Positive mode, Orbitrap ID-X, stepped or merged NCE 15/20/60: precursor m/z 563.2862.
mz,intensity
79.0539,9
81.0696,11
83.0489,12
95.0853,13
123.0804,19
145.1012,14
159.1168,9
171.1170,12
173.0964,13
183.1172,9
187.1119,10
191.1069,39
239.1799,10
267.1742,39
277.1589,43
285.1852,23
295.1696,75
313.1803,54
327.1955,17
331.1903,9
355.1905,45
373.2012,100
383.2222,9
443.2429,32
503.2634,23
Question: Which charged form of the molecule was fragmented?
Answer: [M+H]+
Question: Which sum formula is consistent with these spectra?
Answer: C30H42O10
Question: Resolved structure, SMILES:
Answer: CCCC(=O)OC1C(C)CC2(OC(C)=O)C(=O)C3(C)C4CC(C)(C)C(OC(C)=O)C4C(=O)C3(C)C(OC(C)=O)C12
